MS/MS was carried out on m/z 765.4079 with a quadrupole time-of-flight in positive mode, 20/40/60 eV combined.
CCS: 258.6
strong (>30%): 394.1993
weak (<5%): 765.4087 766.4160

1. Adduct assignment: [2M+Na]+
2. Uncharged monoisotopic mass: 371.2097
3. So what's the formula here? C22H29NO4
4. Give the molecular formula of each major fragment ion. 394.1993 C22H29NNaO4+
